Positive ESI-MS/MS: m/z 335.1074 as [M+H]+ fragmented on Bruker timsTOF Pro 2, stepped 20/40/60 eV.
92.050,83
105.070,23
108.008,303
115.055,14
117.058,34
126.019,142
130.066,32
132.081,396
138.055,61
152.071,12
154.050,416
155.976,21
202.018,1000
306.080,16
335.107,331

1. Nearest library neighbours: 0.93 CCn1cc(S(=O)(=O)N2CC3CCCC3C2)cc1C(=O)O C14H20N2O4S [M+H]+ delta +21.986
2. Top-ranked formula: C16H18N2O4S
3. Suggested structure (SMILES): CCn1cc(S(=O)(=O)N2CCc3ccccc3C2)cc1C(=O)O
